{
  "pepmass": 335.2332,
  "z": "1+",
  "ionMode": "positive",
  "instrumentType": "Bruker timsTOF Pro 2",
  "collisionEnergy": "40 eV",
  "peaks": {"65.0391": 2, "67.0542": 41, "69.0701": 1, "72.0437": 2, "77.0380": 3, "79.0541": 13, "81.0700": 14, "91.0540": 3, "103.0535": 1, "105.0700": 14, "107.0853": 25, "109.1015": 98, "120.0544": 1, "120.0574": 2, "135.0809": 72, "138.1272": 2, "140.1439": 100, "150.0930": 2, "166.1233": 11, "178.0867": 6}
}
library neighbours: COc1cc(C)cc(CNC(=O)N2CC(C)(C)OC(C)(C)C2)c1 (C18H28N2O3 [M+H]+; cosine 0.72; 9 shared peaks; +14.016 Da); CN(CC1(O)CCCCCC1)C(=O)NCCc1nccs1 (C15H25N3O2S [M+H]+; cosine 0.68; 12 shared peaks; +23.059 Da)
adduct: [M+H]+
formula: C19H30N2O3
groups: alcohol; methoxy; urea; benzene ring
smiles: COc1ccccc1CCNC(=O)N(C)CC1(O)CCCCCC1
